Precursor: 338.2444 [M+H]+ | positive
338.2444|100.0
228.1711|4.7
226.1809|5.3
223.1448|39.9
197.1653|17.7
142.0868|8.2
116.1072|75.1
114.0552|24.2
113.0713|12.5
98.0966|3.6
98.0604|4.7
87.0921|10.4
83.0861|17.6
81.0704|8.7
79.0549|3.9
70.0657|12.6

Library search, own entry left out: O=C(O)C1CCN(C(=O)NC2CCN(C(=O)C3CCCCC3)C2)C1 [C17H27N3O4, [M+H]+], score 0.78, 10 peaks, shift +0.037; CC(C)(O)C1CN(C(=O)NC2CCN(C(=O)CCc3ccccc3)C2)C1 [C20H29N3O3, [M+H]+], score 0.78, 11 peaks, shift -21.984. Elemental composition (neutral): C18H31N3O3. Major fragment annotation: 223.1448 C12H19N2O2+; 197.1653 C11H21N2O+; 116.1072 C6H14NO+; 114.0552 C5H8NO2+; 83.0861 C6H11+. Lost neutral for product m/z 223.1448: C6H13NO. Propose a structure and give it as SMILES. O=C(C1CCCCC1)N1CCC(NC(=O)N2CCCC2CCO)C1. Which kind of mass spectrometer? Bruker timsTOF Pro 2. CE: stepped 20/40/60 eV. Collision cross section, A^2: 182.3.
